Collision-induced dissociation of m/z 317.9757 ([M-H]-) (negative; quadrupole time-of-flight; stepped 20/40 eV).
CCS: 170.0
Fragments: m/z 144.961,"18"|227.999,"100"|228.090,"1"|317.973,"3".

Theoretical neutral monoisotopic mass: 318.9837. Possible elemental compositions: C12H11Cl2NO3S (-2.2 ppm), C10H9NO7S2 (+2.9 ppm), C10H5Cl2F2N5O (-3.0 ppm), C12H3F2N5S2 (+10.0 ppm); 72 CHNOPSFCl formulas within 10 ppm. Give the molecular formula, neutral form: C12H11Cl2NO3S. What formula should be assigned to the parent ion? C12H10Cl2NO3S-. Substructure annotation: carboxylic acid; amide; thioether; benzene ring; aryl chloride. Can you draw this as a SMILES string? O=C(NC1(C(=O)O)CCSC1)c1ccc(Cl)cc1Cl.
